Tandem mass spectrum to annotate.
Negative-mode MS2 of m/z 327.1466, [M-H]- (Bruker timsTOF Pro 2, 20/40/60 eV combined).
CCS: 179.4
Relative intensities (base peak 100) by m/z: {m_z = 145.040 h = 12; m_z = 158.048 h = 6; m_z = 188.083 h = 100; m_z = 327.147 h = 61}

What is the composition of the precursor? C17H19N4O3-
Assign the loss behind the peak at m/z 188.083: C7H9NO2
MolecularFormula: C17H20N4O3
RDBE: 10
SMILES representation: CCN1CC(C(=O)N(C)Cc2nc3ccccc3c(=O)[nH]2)CC1=O
